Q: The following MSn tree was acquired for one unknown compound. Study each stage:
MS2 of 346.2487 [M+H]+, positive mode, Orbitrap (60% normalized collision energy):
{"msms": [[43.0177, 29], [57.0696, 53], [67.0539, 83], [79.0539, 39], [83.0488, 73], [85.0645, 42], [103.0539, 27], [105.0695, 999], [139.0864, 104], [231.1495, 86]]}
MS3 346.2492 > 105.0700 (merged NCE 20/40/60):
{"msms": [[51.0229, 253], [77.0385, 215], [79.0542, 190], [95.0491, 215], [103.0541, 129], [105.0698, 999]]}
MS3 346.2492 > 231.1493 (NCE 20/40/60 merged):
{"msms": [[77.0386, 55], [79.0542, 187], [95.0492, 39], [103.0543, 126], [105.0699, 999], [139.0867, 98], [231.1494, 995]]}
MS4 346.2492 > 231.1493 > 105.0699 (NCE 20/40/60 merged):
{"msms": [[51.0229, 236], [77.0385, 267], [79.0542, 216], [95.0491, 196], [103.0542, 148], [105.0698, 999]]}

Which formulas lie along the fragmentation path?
C20H32N3O2+ -(C12H23N3O2)-> C8H9+
C20H32N3O2+ -(C6H13NO)-> C14H19N2O+ -(C6H10N2O)-> C8H9+
{"formula": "C20H31N3O2", "smiles": "CN(C(=O)NCC1CCN(CCc2ccccc2)C1)C1CCOCC1"}
